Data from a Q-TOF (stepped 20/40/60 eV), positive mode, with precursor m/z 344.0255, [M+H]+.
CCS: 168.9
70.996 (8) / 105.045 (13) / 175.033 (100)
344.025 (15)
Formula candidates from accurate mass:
C12H8F3N5S2 (+2.6 ppm), C6H17Cl2FN5O2PS (-5.7 ppm), C14H6F5N3S (-5.9 ppm); 116 CHNOPSFCl formulas within 10 ppm
Molecular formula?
C12H8F3N5S2
Index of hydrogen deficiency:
10
Can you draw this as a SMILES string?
FC(F)(F)c1nnc(NCc2csc(-c3ccccn3)n2)s1
